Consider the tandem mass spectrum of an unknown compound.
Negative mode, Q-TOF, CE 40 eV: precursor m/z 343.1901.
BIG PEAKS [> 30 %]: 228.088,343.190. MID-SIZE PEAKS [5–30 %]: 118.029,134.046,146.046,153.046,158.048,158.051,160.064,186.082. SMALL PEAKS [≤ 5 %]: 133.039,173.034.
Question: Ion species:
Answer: [M-H]-
Question: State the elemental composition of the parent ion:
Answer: C17H23N6O2-
Question: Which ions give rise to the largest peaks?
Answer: 186.082 C9H8N5-; 160.064 C7H6N5-
Question: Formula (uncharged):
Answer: C17H24N6O2
Question: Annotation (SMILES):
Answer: CC1CN(C(=O)C2CCN(c3ncnc4nc[nH]c34)CC2)CC(C)O1
